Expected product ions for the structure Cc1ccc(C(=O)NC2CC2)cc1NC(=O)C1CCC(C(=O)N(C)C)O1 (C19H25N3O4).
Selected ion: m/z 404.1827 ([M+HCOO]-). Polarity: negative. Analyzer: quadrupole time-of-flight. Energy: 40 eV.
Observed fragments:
-----
189.103(49%) [C11H13N2O-],
215.082(10%) [C12H11N2O2-],
231.114(2%) [C13H15N2O2-],
241.098(12%) [C14H13N2O2-],
244.086(3%),
245.093(4%) [C13H13N2O3-],
257.129(4%) [C15H17N2O2-],
259.109(4%) [C14H15N2O3-],
340.169(3%) [C19H22N3O3-],
358.178(100%) [C19H24N3O4-]
-----
CCS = 201.3
